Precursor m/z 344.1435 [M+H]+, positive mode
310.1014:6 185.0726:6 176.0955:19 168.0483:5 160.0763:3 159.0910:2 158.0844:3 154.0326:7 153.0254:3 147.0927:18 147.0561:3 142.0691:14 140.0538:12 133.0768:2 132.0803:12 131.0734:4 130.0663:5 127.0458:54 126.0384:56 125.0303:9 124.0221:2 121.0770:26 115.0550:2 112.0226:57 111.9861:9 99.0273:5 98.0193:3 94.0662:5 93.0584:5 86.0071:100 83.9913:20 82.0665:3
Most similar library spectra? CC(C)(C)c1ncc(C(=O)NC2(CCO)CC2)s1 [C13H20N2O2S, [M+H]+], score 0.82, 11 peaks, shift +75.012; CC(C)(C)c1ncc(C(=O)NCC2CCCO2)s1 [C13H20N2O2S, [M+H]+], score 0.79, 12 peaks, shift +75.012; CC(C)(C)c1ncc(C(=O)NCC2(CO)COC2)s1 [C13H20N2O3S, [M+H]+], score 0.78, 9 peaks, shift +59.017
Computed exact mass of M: 343.1354
Formulas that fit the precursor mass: C18H21N3O2S (+2.3 ppm), C13H21F4N3OS (+6.1 ppm), C11H18FN9OS (+6.8 ppm), C12H26ClN3O4S (+8.7 ppm); 60 CHNOPSFCl formulas within 10 ppm
Anyone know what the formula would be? C18H21N3O2S
Which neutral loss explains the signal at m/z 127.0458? C12H13N2O2
Equivalents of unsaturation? 10
Report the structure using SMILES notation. CC(C)(C)c1ncc(C(=O)Nc2ccc3c(c2)CCCC(=O)N3)s1
Instrument: Bruker timsTOF Pro 2
Collision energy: 60 eV
Collision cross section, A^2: 189.5
